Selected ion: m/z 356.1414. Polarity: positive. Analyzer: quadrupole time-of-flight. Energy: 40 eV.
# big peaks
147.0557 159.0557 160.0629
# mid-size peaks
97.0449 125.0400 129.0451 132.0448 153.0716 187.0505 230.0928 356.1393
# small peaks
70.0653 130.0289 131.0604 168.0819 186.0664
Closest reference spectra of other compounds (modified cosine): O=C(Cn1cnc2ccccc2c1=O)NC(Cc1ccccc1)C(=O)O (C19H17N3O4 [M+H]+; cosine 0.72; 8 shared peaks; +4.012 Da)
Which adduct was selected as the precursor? [M+H]+
Formula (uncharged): C19H18FN3O3
Count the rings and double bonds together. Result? 12
Enter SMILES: CC(COc1ccccc1F)NC(=O)Cn1cnc2ccccc2c1=O
